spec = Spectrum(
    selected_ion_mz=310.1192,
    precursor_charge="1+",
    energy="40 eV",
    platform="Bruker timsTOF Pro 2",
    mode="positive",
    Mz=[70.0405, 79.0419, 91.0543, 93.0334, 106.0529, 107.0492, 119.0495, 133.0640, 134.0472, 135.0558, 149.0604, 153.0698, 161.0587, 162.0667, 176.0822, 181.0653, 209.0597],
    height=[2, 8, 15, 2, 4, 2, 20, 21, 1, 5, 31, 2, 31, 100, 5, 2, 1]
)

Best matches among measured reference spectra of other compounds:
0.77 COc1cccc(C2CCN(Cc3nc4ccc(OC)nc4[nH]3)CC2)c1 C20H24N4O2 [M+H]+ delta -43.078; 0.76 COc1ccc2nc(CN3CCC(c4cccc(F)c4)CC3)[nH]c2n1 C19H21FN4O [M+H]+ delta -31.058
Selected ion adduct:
[M+H]+
Exact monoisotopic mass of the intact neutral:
309.1113
Formulas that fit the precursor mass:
C12H18F3N3OS (-1.1 ppm), C17H15N3O3 (+1.9 ppm), C7H16ClF4N7 (+8.9 ppm); 41 CHNOPSFCl formulas within 10 ppm
Elemental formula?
C17H15N3O3
Major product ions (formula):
176.0822 C9H10N3O+; 162.0667 C8H8N3O+; 149.0604 C9H9O2+; 133.0640 C9H9O+; 119.0495 C8H7O+; 91.0543 C7H7+
Which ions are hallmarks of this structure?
91.0543 = benzyl/tropylium
Annotation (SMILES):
COC(=O)c1ccccc1COc1cccc(-n2cncn2)c1
Compound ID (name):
methyl 2-{[3-(1H-1,2,4-triazol-1-yl)phenoxy]methyl}benzoate
